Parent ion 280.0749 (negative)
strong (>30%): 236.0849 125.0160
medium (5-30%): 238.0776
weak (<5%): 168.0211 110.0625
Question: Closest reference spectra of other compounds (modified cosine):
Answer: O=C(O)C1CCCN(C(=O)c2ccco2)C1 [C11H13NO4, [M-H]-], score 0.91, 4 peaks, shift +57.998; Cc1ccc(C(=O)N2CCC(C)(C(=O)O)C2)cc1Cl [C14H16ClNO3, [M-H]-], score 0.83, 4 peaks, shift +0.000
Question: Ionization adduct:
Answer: [M-H]-
Question: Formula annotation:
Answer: C14H16ClNO3
Question: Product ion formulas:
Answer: 236.0849 C13H15ClNO-, 168.0211 C8H7ClNO-, 125.0160 C7H6Cl-, 110.0625 C6H8NO-
Question: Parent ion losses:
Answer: CO2 (carbon dioxide) to 236.0849
Question: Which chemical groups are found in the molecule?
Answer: carboxylic acid; amide; benzene ring; pyrrolidine; aryl chloride
Question: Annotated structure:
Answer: c1(C)cc(Cl)cc(C(=O)N2CCC(C)(C(=O)O)C2)c1
Question: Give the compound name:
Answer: 1-(3-chloro-5-methylbenzoyl)-3-methylpyrrolidine-3-carboxylic acid
Question: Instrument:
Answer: Bruker timsTOF Pro 2
Question: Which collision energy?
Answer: 40 eV
Question: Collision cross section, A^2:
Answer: 168.8
